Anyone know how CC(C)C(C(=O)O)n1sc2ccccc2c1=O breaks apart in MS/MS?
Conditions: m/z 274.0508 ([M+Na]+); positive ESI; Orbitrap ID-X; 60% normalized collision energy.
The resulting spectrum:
[41.0384, 42],
[43.0541, 39],
[44.0493, 36],
[57.0696, 67],
[61.0104, 74],
[62.0184, 18],
[70.0647, 100],
[79.0207, 33],
[88.0753, 41],
[102.0911, 17]
